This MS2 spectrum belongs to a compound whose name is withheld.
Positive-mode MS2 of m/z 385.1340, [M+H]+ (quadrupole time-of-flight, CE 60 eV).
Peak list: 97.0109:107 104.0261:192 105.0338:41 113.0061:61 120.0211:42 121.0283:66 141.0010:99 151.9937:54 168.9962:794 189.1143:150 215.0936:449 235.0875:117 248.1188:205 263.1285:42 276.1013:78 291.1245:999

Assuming [M+H]+, what neutral mass results? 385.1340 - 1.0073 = 384.1267 Da.
formula_candidates=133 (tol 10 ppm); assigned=C19H20N4O3S; error=+2.9 ppm; rdbe=12
Assign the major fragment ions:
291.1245 C17H15N4O+, loss of C2H6O2S
263.1285 C16H15N4+, loss of C3H6O3S
215.0936 C11H11N4O+, loss of C8H10O2S
189.1143 C10H13N4+, loss of C9H8O3S
168.9962 C7H5O3S+, loss of C12H16N4
141.0010 C6H5O2S+, loss of C13H16N4O
113.0061 C5H5OS+, loss of C14H16N4O2
105.0338 C7H5O+, loss of C12H16N4O2S; benzoyl
97.0109 C5H5S+, loss of C14H16N4O3
Structure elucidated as CCS(=O)(=O)c1ccccc1C(=O)Nc1cccc(-c2nnc(C)n2C)c1; its formula is C19H20N4O3S.
Closely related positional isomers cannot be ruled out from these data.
